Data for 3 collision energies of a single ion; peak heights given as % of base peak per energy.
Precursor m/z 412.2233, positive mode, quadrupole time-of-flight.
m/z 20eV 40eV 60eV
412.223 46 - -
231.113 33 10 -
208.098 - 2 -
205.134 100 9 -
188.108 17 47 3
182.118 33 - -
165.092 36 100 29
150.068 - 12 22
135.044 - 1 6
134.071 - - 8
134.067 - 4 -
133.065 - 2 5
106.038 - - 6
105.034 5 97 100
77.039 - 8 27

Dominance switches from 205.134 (C12H17N2O+) to 105.034 (C7H5O+) across the collision energy range.
So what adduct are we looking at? [M+H]+
For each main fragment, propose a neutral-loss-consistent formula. 231.113 C13H15N2O2+; 205.134 C12H17N2O+; 188.108 C12H14NO+; 182.118 C10H16NO2+; 165.092 C10H13O2+; 150.068 C7H8N3O+; 105.034 C7H5O+; 77.039 C6H5+
MolecularFormula: C23H29N3O4
What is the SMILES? COc1ccc(CCNC(=O)NC2CCN(C(=O)c3ccccc3)CC2)cc1OC
Known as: 1-(1-benzoylpiperidin-4-yl)-3-[2-(3,4-dimethoxyphenyl)ethyl]urea
